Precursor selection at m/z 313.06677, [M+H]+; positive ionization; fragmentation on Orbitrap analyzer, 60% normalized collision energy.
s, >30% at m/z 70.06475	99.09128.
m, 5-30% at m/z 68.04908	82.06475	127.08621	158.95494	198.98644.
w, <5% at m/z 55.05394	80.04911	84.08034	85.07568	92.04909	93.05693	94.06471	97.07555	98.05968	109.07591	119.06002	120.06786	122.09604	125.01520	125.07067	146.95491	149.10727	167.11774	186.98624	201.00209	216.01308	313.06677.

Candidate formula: C12H17BrN4O
What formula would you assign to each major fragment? 198.98644 C7H8BrN2+, 158.95494 C4H4BrN2+, 127.08621 C6H11N2O+, 119.06002 C7H7N2+, 99.09128 C5H11N2+, 82.06475 C5H8N+, 70.06475 C4H8N+, 68.04908 C4H6N+
Top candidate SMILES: O=C1NCCCC1N1CC(Cn2cc(Br)cn2)C1
